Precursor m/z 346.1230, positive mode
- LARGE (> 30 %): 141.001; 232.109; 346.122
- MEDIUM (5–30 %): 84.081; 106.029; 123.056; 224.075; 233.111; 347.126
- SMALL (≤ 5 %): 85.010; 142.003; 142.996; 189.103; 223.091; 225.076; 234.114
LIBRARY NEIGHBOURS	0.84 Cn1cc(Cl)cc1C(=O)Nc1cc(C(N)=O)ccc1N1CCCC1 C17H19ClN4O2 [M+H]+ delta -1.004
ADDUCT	[M+H]+
NEUTRAL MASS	345.1147
FORMULA	C17H19N3O3S
PRECURSOR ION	C17H20N3O3S+
DIAGNOSTIC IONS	84.081 = tetrahydropyridinium (piperidine type)
SMILES	C(=O)(c1ccc(SC)o1)N1CCC(NC(=O)c2cccnc2)CC1
INSTRUMENT	Bruker timsTOF Pro 2
COLLISION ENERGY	20 eV
CCS	176.9
